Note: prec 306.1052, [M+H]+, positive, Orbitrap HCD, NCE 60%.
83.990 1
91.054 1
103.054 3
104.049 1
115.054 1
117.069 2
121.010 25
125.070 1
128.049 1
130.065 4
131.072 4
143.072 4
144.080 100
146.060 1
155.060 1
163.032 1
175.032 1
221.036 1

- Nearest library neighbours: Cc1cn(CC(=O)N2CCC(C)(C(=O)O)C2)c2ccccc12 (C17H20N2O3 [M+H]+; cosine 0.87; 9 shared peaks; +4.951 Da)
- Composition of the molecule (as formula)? C18H15N3S
- What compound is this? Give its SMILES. c1ccc2c(c1)cc(C)n2Cc1nnc(-c2ccccc2)s1
